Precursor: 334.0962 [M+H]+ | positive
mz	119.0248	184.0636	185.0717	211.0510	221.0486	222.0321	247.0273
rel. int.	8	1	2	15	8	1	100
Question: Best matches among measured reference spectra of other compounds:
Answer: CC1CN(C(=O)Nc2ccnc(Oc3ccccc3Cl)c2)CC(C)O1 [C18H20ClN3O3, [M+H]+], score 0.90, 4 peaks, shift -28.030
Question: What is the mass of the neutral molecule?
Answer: 333.0880
Question: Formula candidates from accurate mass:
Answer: C10H20FNO8S (-1.3 ppm), C16H16ClN3O3 (+2.7 ppm), C11H21F2NO4S2 (+2.8 ppm), C15H21Cl2NO3 (-2.8 ppm); 75 CHNOPSFCl formulas within 10 ppm
Question: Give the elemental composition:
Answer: C16H16ClN3O3
Question: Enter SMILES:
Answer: O=C(Nc1ccnc(Oc2ccccc2Cl)c1)N1CCC1CO
Question: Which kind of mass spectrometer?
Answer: Bruker timsTOF Pro 2
Question: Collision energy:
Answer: 40 eV
Question: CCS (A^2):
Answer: 176.8
